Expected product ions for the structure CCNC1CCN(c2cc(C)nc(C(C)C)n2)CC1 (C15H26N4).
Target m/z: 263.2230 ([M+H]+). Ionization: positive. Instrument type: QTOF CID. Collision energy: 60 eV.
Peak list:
218.1650:4 202.1350:5 190.1348:8 178.1351:8 176.1196:8 164.1191:100 162.1031:3 149.0949:31 148.0882:36 137.1052:11 135.0925:14 122.0845:13 121.0766:20 120.0685:15 120.0566:3 119.0610:14 109.0764:8 95.0601:3 94.0650:4
Collision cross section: 170.4
